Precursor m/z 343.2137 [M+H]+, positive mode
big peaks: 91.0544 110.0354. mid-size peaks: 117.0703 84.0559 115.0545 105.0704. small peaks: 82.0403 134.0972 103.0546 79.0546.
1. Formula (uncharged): C19H26N4O2
2. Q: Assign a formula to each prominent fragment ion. 117.0703 C9H9+, 115.0545 C9H7+, 110.0354 C4H4N3O+, 105.0704 C8H9+, 91.0544 C7H7+, 84.0559 C3H6N3+, 82.0403 C3H4N3+
3. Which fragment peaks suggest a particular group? 91.0544 = benzyl/tropylium
4. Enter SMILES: c1cnn(C2CCCCC2)c1NC(=O)NC(CO)Cc1ccccc1
5. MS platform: Bruker timsTOF Pro 2
6. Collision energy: 60 eV
7. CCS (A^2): 183.8
